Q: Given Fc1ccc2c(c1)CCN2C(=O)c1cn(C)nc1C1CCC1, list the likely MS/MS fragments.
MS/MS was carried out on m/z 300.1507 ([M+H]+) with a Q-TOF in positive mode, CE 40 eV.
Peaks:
94.0656	0.12
95.0605	0.03
106.0657	0.03
108.0814	0.08
109.0421	0.03
118.0657	0.03
119.0619	0.03
120.0689	0.05
121.0765	0.07
122.0611	0.03
123.0562	0.09
133.0768	0.06
135.0560	1.00
135.0926	0.44
137.0690	0.03
145.0769	0.04
146.0410	0.10
163.0874	0.80
164.0515	0.03
